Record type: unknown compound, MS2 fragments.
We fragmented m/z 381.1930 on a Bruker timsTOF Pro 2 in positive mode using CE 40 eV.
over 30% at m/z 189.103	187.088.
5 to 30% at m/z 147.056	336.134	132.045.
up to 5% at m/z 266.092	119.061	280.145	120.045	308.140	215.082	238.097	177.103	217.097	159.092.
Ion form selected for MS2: [M+H]+. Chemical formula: C21H24N4O3. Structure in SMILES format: CCCn1c(=O)n(CC(=O)Nc2cccc(C(=O)N(C)C)c2)c2ccccc21. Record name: N,N-dimethyl-3-[2-(2-oxo-3-propyl-2,3-dihydro-1H-1,3-benzodiazol-1-yl)acetamido]benzamide.
